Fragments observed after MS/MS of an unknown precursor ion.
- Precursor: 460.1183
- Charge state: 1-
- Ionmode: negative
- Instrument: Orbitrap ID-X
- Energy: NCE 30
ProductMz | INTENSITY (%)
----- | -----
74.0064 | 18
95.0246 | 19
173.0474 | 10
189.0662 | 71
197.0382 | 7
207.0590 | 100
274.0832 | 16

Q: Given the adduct [M-H]-, what is the neutral mass? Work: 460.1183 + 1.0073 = 461.1256 Da.
Even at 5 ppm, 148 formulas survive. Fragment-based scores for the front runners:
C21H23N3O7S -0.2 ppm, 100%
C19H25F2N3O4S2 +0.3 ppm, 100%
C17H19F4N7O2S -0.3 ppm, 100%
C18H23F3N5O2PS -1.4 ppm, 100%
Coverage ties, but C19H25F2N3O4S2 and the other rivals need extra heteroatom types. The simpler C21H23N3O7S is right (-0.2 ppm; RDBE 12).
The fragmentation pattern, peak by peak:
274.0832 C13H12N3O4-, loss of C8H10O3S
207.0590 C10H11N2OS-, loss of C11H11NO6
197.0382 C8H9N2O2S-, loss of C13H13NO5
189.0662 C10H9N2O2-, loss of C11H13NO5S
95.0246 C4H3N2O-, loss of C17H19NO6S
74.0064 C2H4NS-, loss of C19H18N2O7
Parts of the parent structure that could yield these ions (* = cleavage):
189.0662 *C(=O)C(*)NC(=O)C(N)c1ccccc1
The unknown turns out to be Lenampicillin; its formula is C21H23N3O7S and its SMILES is Cc1oc(=O)oc1COC(=O)C1N2C(=O)C(NC(=O)C(N)c3ccccc3)C2SC1(C)C.
